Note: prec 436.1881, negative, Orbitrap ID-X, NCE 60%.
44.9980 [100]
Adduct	[M+HCOO]-
Neutral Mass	391.1896
Formula	C23H25N3O3
Smiles	COc1ccc2cc(C(=O)N3CCC(O)(Cc4ccncc4)CC3)c(C)nc2c1
